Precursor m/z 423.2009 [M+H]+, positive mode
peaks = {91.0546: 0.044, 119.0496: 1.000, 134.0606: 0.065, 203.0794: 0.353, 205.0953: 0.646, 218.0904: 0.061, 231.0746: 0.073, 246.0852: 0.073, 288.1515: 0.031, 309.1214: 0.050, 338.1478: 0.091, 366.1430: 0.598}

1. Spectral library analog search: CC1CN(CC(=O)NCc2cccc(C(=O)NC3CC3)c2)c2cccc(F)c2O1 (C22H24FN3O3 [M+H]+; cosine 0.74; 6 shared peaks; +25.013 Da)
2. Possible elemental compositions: C21H25F3N4O2 (+1.6 ppm), C11H32ClFN10S2 (+2.6 ppm), C16H28F2N6O3S (+5.8 ppm), C11H29F2N8O5P (-7.2 ppm), C26H25F3N2 (-8.0 ppm); 132 CHNOPSFCl formulas within 10 ppm
3. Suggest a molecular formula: C21H25F3N4O2
4. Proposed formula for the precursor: C21H26F3N4O2+
5. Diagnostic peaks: 91.0546 = benzyl/tropylium
6. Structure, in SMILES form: Cc1nn(CC(F)(F)F)c(C)c1C(C)C(=O)NCc1cccc(C(=O)NC2CC2)c1
7. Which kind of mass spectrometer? Bruker timsTOF Pro 2
8. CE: 40 eV
9. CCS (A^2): 191.8
